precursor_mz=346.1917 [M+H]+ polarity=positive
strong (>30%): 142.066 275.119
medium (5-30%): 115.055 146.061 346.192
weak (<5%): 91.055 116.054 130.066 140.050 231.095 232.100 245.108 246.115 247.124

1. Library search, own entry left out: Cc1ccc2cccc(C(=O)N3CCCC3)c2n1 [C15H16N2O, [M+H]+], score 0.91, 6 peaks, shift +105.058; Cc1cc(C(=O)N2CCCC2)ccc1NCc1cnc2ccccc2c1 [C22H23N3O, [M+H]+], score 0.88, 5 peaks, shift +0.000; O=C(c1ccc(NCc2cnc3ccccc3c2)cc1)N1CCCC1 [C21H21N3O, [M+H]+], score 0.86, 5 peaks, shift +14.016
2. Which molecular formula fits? C22H23N3O
3. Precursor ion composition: C22H24N3O+
4. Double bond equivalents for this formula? 13
5. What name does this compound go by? 3-methyl-2-(pyrrolidine-1-carbonyl)-N-[(quinolin-3-yl)methyl]aniline
6. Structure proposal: Cc1cccc(NCc2cnc3ccccc3c2)c1C(=O)N1CCCC1
7. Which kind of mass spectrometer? Bruker timsTOF Pro 2
8. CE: 20/40/60 eV combined
9. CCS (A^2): 184.6
